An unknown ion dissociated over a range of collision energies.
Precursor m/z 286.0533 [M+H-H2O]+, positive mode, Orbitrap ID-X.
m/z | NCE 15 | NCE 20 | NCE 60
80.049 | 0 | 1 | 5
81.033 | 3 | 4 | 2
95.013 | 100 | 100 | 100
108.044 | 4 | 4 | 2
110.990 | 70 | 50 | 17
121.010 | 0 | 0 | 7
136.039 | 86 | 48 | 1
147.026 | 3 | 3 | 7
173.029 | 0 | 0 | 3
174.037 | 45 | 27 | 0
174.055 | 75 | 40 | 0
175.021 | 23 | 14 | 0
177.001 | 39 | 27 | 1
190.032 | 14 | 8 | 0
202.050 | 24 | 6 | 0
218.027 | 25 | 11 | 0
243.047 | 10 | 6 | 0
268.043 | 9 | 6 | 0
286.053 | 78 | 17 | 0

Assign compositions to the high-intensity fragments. 218.027 C11H8NO2S+, 202.050 C11H8NO3+, 190.032 C10H8NOS+, 177.001 C9H5O2S+, 175.021 C10H7OS+, 174.055 C10H8NO2+, 174.037 C10H8NS+, 136.039 C7H6NO2+
Formula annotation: C15H13NO4S
Suggested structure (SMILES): O=C(NCC(O)c1ccc(-c2cccs2)o1)c1ccco1
